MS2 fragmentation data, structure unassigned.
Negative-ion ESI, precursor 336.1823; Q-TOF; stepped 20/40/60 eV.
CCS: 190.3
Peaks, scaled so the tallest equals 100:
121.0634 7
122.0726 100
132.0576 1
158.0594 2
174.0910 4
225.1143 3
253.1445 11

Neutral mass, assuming [M-H]-: 336.1823 + 1.0073 = 337.1896 Da.
Accurate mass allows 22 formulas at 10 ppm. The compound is C19H23N5O (-2.0 ppm, 11 rings plus double bonds).
Candidate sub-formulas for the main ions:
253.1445 C15H17N4-, loss of C4H5NO
225.1143 C13H13N4-, loss of C6H9NO
174.0910 C11H12NO-, loss of C8H10N4
122.0726 C6H8N3-, loss of C13H14N2O
The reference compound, O=C(NC1CC1)C(c1ccccc1)N1CCn2c(nnc2C2CC2)C1, has the formula C19H23N5O.
